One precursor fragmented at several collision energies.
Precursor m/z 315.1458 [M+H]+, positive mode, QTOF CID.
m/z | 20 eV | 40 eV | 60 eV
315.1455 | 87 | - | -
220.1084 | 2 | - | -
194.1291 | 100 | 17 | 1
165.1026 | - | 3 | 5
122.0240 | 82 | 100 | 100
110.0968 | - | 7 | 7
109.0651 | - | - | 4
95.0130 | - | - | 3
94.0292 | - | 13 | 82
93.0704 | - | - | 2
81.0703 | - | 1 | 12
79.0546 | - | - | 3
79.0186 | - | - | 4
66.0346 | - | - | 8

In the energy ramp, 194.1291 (C10H16N3O+) starts as the base peak and 122.0240 (C6H4NO2+) ends as it.
Question: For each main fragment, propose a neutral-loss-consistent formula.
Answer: 194.1291 C10H16N3O+, 122.0240 C6H4NO2+, 94.0292 C5H4NO+, 81.0703 C6H9+
Question: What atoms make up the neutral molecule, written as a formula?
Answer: C16H18N4O3
Question: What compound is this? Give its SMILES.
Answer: Cc1noc(C23CCCC2CN(C(=O)c2ccc(O)nc2)C3)n1
